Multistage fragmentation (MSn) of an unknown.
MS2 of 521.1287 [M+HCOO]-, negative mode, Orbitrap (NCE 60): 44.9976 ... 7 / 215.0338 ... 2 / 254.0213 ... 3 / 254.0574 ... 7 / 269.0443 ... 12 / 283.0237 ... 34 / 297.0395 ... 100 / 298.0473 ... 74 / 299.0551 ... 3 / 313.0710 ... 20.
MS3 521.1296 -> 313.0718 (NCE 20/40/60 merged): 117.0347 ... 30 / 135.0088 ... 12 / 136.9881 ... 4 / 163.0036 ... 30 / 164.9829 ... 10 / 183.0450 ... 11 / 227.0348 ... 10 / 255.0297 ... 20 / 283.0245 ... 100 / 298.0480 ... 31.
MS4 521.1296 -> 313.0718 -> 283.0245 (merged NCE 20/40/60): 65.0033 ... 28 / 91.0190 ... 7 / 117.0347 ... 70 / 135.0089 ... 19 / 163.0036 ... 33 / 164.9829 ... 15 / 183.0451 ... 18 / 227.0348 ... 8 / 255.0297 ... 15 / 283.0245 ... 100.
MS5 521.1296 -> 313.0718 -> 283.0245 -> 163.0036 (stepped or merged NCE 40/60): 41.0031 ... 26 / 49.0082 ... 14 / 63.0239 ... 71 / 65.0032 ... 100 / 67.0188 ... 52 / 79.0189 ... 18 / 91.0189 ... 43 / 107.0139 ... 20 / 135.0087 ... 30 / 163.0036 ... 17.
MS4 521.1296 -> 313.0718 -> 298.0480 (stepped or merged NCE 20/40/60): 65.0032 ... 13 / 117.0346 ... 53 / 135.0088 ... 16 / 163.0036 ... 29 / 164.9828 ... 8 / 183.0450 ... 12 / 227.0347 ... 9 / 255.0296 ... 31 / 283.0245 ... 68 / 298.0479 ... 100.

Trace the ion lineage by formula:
C24H25O13- -(C7H12O7)-> C17H13O6- -(C2H6)-> C15H7O6-
C24H25O13- -(C7H12O7)-> C17H13O6- -(CH3)-> C16H10O6-
Q: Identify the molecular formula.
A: C23H24O11
Q: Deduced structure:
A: COc1ccc(-c2cc(=O)c3c(O)c(OC)c(OC4OC(CO)C(O)C(O)C4O)cc3o2)cc1
Q: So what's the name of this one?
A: linaroside
Q: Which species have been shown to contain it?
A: Linaria sessilis, Linaria kokanica, among others
